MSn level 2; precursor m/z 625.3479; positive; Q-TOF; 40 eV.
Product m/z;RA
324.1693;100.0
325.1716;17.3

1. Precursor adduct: [2M+Na]+
2. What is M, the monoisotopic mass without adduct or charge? 301.1790
3. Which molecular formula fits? C17H23N3O2
